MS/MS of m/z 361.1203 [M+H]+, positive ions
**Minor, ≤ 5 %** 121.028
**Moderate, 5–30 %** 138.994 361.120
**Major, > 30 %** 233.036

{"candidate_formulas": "C20H21ClO4 (+0.5 ppm), C11H17FN8O3S (+0.5 ppm), C12H25ClN2O6S (+2.3 ppm), C15H22Cl2N4O2 (+2.9 ppm), C13H18ClFN6O3 (+4.8 ppm); 52 CHNOPSFCl formulas within 5 ppm", "formula": "C20H21ClO4", "fragments": "233.036 C13H10ClO2+, 138.994 C7H4ClO+, 121.028 C7H5O2+", "groups": "ester; ketone; benzene ring; aryl chloride", "name": "fenofibrate", "smiles": "CC(C)OC(=O)C(C)(C)Oc1ccc(C(=O)c2ccc(Cl)cc2)cc1", "instrument": "Orbitrap ID-X", "collision_energy": "NCE 20%"}
